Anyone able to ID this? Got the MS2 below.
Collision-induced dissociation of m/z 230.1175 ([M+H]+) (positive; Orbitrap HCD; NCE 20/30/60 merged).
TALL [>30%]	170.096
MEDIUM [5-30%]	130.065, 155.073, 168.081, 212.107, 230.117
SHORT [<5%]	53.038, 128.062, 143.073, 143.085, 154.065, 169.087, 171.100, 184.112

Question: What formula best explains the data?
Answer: C14H15NO2
Question: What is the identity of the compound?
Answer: 2-(2,3,4,9-tetrahydro-1H-carbazol-1-yl)acetic acid
Question: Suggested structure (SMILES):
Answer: O=C(O)CC1CCCc2c1[nH]c1ccccc21
